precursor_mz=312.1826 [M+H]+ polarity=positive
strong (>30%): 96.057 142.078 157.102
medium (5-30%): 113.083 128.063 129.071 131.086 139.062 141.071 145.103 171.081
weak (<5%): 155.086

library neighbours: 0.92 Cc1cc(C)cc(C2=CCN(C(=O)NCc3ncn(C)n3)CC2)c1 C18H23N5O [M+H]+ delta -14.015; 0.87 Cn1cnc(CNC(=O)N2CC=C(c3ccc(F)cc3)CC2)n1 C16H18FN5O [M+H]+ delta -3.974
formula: C17H21N5O
groups: urea, benzene ring
smiles: Cc1cccc(C2=CCN(C(=O)NCc3ncn(C)n3)CC2)c1
instrument: Bruker timsTOF Pro 2
collision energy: 40 eV
ccs: 183.3
